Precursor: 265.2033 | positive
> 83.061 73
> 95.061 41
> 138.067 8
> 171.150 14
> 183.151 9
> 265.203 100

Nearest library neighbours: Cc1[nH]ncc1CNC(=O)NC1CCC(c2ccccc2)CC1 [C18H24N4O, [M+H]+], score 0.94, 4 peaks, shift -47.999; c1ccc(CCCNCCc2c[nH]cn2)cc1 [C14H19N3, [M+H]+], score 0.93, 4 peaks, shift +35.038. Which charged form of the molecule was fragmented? [M+H]+. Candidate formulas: C12H29N2O2P (-2.4 ppm), C13H29ClN2O (-3.1 ppm), C14H24N4O (+3.8 ppm); 7 CHNOPSFCl formulas within 10 ppm. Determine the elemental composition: C14H24N4O. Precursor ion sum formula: C14H25N4O+. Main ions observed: 171.150 C9H19N2O+; 95.061 C5H7N2+; 83.061 C4H7N2+. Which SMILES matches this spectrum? Cc1n[nH]cc1CNC(=O)NCC1CCC(C)CC1. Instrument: Bruker timsTOF Pro 2. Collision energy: 20 eV. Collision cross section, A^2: 178.2.
